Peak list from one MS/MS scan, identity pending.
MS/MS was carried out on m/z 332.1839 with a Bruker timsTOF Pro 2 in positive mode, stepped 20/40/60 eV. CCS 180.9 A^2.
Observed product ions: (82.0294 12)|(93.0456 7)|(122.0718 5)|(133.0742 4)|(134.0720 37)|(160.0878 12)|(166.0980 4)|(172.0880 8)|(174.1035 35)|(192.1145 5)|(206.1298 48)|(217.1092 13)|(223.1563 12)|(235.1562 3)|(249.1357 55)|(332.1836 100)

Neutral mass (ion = [M+H]+): 332.1839 - 1.0073 = 331.1766 Da.
Only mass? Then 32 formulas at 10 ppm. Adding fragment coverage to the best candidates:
C17H24F3NO2 +2.1 ppm, 92%
C15H21N7O2 +2.9 ppm, 100%
C19H25NO4 -5.2 ppm, 97%
C16H30NO2PS +9.5 ppm, 73%
The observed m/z 93.0456 matches C5H5N2+, which is contained in C15H21N7O2 and absent from C19H25NO4.
Fragments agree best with C15H21N7O2, which has 9 rings plus double bonds and a +2.9 ppm error.
Fragment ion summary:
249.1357 C12H17N4O2+, loss of C3H5N3
223.1563 C11H19N4O+, loss of C4H3N3O
217.1092 C11H13N4O+, loss of C4H9N3O
206.1298 C11H16N3O+, loss of C4H6N4O
174.1035 C10H12N3+, loss of C5H10N4O2
160.0878 C9H10N3+, loss of C6H12N4O2
134.0720 C7H8N3+, loss of C8H14N4O2
Fragment-to-structure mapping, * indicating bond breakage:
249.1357 *C(=O)NCC1CC(OC)CN1c1cc(C)ncn1
223.1563 *NCC1CC(OC)CN1c1cc(C)ncn1
217.1092 *C(=O)NCC1CC(*)CN1c1cc(C)ncn1
206.1298 *CC1CC(OC)CN1c1cc(C)ncn1
We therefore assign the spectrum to C1(OC)CC(CNC(=O)c2cnnn2C)N(c2cc(C)ncn2)C1, a compound of formula C15H21N7O2.
